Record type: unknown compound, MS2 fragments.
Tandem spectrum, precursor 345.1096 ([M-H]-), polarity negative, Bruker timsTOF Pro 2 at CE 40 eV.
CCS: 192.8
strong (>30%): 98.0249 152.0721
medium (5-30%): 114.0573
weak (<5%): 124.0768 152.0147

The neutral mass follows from [M-H]- as 345.1096 + 1.0073 = 346.1169 Da.
Taking C17H18N2O6 from the 89 candidates at 10 ppm (+1.1 ppm error, RDBE 10).
The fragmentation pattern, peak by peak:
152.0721 C8H10NO2-, loss of C9H7NO4
114.0573 C5H8NO2-, loss of C12H9NO4
98.0249 C4H4NO2-, loss of C13H13NO4
Here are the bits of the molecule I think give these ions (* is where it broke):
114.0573 *N1CCC(C(=O)O)C1
Record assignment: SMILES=C(=O)(C1CC(=O)N(c2ccc3c(c2)OCO3)C1)N1CCC(C(=O)O)C1; formula=C17H18N2O6
